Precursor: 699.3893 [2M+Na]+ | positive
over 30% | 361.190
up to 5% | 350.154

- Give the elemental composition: C21H26N2O2
- Instrument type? Bruker timsTOF Pro 2
- Energy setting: stepped 20/40/60 eV
- CCS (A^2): 263.0
